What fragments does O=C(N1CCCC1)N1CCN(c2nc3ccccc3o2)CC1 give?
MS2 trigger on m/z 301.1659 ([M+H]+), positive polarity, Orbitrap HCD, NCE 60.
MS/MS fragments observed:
- abundant: 98.0600 55.0542
- less abundant: 161.0711 56.0131
- low abundance: 230.0926 134.0600 70.0651 70.0287 55.0179 53.0386
